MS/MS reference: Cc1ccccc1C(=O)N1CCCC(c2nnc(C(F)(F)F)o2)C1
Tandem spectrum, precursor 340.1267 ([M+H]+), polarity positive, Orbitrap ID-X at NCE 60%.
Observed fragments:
Big peaks | 119.0488 [C8H7O+], 91.0539 [C7H7+]
Mid-size peaks | 109.0644
Small peaks | 107.0487 [C7H7O+]
